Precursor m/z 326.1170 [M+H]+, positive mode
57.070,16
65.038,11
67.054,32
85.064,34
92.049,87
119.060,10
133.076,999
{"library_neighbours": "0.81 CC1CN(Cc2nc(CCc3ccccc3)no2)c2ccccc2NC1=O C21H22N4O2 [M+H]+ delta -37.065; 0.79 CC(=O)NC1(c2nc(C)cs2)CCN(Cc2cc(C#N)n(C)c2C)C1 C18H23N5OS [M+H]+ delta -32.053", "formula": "C14H19N3O4S", "fragments": "133.076 C8H9N2+; 92.049 C6H6N+; 85.064 C5H9O+", "groups": "amide; aniline nitrogen; sulfonamide; benzene ring", "smiles": "CN1c2ccccc2N(CC(=O)NCC2CCCO2)S1(=O)=O", "instrument": "Orbitrap ID-X", "collision_energy": "NCE 60%"}
